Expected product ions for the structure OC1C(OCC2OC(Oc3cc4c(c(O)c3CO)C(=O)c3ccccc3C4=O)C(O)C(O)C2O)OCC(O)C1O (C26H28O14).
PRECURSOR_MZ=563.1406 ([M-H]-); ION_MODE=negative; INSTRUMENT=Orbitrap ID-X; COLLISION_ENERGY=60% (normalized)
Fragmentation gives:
209.060 | 22 <C14H9O2->; 223.039 | 26 <C14H7O3->; 236.047 | 28 <C15H8O3->; 237.055 | 114 <C15H9O3->; 239.034 | 29 <C14H7O4->; 251.034 | 1000 <C15H7O4->; 269.044 | 62 <C15H9O5->
